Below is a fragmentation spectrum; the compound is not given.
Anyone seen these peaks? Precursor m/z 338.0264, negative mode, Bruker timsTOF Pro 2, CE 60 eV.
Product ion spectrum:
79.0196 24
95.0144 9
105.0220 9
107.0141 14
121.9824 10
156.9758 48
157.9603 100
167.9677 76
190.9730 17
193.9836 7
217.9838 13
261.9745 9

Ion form [M-H]-; neutral M computed as 338.0264 + 1.0073 = 339.0337.
Mass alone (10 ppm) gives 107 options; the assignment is C15H14ClNO4S, error +1.4 ppm, RDBE 9.
What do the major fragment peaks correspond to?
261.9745 C12H5ClNO2S-, loss of C3H8O2
217.9838 C11H5ClNS-, loss of C4H8O4
167.9677 C7H3ClNS-, loss of C8H10O4
107.0141 C6H3O2-, loss of C9H10ClNO2S
105.0220 C6H3NO-, loss of C9H10ClO3S
95.0144 C5H3O2-, loss of C10H10ClNO2S
79.0196 C5H3O-, loss of C10H10ClNO3S
Each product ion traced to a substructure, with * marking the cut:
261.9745 *Cc1occc1C(=O)Nc1ccc(S*)c(Cl)c1
95.0144 *C(=O)c1ccoc1*
79.0196 *Cc1occc1*
Final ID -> COC(=O)Cc1occc1C(=O)Nc1ccc(SC)c(Cl)c1 | C15H14ClNO4S
